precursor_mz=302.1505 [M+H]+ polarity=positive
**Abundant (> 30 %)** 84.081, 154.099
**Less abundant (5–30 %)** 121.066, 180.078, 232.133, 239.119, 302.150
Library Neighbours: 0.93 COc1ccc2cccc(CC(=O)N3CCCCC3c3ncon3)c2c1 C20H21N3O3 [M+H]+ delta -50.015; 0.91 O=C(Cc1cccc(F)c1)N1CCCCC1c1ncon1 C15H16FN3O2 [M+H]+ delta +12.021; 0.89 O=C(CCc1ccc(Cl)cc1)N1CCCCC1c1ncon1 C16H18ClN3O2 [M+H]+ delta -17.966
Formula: C16H19N3O3
Smiles: O=C(C(O)Cc1ccccc1)N1CCCCC1c1ncon1
Instrument: Bruker timsTOF Pro 2
Collision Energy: 20 eV
Ccs: 167.0
